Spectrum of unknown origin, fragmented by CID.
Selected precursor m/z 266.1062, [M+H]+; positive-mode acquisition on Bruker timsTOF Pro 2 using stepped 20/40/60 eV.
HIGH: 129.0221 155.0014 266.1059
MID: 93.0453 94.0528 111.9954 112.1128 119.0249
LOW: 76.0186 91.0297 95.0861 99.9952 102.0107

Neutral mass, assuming [M+H]+: 266.1062 - 1.0073 = 265.0989 Da.
Elemental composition C13H16ClN3O (+2.8 ppm, RDBE 7), picked from 20 formulas within 10 ppm.
The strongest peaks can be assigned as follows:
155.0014 C6H4ClN2O+, loss of C7H13N
129.0221 C5H6ClN2+, loss of C8H11NO
112.1128 C7H14N+, loss of C6H3ClN2O
94.0528 C5H6N2+, loss of C8H11ClNO
93.0453 C5H5N2+, loss of C8H12ClNO
Pretty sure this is 3-{bicyclo[2.2.1]heptan-1-yl}-1-(5-chloropyridin-3-yl)urea, C13H16ClN3O, SMILES O=C(Nc1cncc(Cl)c1)NC12CCC(CC1)C2.
